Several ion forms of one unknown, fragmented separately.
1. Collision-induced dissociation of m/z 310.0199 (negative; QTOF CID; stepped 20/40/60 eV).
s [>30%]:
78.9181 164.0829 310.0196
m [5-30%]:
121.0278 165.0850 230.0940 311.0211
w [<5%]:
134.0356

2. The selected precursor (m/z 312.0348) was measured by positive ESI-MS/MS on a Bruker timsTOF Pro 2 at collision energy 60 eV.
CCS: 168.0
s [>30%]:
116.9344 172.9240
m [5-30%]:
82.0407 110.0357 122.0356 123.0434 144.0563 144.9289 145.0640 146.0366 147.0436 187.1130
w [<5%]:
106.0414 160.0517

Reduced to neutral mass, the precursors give 311.0272 from 310.0199 as [M-H]-; 311.0275 from 312.0348 as [M+H]+.
Question: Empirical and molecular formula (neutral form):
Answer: C12H14BrN3O2
Question: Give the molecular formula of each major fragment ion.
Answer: from the [M+H]+ precursor, 172.9240 C5H2BrO2+, 144.0563 C8H6N3+, 122.0356 C5H4N3O+, 116.9344 C3H2Br+, 110.0357 C4H4N3O+
Question: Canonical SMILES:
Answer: CCCCc1cc(NC(=O)c2ccc(Br)o2)[nH]n1
Question: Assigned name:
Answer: 5-bromo-N-(3-butyl-1H-pyrazol-5-yl)furan-2-carboxamide
